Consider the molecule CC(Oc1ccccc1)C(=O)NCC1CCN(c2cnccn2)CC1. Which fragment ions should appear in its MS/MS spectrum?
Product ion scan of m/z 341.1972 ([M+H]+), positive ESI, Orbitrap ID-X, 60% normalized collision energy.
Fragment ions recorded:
large (30-100%): [176.1181 121.0644 108.0552 93.0694]
medium (5-30%): [174.1025 162.1024 122.0709 95.0487]
